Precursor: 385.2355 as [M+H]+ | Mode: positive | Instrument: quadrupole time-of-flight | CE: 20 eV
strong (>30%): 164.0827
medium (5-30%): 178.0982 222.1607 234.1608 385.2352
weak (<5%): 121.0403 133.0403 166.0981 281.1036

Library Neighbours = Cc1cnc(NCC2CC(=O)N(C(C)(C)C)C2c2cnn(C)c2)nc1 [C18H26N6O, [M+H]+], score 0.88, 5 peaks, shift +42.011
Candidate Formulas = C20H28N6O2 (+2.2 ppm), C19H35F3O2S (-7.2 ppm), C21H33FO5 (-7.8 ppm); 51 CHNOPSFCl formulas within 10 ppm
Formula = C20H28N6O2
Groups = amide, lactam, pyridine, pyrazole
Smiles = CC(C)(C)N1C(=O)CC(CNc2ncccc2C(=O)NC)C1c1cnn(C)c1
